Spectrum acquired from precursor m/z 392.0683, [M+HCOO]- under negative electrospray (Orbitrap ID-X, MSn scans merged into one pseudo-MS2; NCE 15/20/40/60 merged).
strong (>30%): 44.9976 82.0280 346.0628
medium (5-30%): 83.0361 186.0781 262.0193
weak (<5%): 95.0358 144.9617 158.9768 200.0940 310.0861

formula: C16H15Cl2N5
precursor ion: C17H16Cl2N5O2-
neutral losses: CH2O2 (formic acid from the adduct) to 346.0628
groups: aniline nitrogen, benzene ring, aryl chloride
smiles: Clc1cccc(Cl)c1CNc1ccc(CNc2ncn[nH]2)cc1
name: N-{4-[(2,6-dichlorobenzyl)amino]benzyl}-1H-1,2,4-triazol-5-amine
